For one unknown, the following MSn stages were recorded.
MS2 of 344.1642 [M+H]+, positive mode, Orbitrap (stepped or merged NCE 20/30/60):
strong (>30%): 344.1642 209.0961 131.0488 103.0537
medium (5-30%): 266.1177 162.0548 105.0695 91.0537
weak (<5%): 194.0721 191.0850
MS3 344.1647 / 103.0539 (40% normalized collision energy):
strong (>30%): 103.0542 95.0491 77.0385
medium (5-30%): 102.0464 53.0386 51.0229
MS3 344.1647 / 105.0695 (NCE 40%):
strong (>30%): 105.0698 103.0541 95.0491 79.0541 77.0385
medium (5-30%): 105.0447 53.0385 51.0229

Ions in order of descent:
C23H22NO2+, minus C15H15NO2 gives C8H7+
C23H22NO2+, minus C15H13NO2 gives C8H9+
1. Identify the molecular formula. C23H21NO2
2. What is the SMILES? CC(=O)c1cccc(NC(=O)c2ccccc2CCc2ccccc2)c1
